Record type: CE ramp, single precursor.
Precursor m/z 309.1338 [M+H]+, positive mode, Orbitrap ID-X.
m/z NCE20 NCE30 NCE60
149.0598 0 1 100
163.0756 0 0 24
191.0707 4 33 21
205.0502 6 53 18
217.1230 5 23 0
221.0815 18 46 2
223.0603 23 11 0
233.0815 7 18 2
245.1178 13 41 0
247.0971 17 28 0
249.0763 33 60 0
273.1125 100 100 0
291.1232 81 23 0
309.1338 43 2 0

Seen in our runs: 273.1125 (C16H17O4+) tops the low-energy scan, 149.0598 (C9H9O2+) tops the high-energy scan.
1. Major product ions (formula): 291.1232 C16H19O5+; 273.1125 C16H17O4+; 249.0763 C13H13O5+; 247.0971 C14H15O4+; 245.1178 C15H17O3+; 233.0815 C13H13O4+; 221.0815 C12H13O4+; 217.1230 C14H17O2+
2. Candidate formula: C16H20O6
3. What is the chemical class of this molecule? Phenylpropanoids and polyketides > Isocoumarins and derivatives
4. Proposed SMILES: COc1cc(OC)c2c(=O)oc(CC(O)CC(C)O)cc2c1
